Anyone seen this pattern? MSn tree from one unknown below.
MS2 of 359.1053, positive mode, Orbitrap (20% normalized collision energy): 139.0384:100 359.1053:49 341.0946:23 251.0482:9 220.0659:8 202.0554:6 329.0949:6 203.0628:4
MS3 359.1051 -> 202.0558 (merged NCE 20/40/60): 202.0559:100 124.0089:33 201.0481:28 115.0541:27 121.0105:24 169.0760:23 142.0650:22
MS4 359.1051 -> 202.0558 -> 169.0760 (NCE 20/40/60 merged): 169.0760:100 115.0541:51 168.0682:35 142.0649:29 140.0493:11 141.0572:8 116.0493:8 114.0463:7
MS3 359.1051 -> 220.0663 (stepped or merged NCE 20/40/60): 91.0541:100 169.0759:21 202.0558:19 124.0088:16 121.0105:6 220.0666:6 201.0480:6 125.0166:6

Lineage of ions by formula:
C18H19N2O4S+ -(C7H9O4)-> C11H10N2S+ -(HS)-> C11H9N2+
C18H19N2O4S+ -(C7H7O3)-> C11H12N2OS+
Question: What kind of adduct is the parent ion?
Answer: [M+H]+
Question: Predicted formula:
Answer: C18H18N2O4S
Question: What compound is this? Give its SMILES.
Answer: COC(=O)c1ccc(CSc2ncc(CO)n2Cc2ccccc2)o1
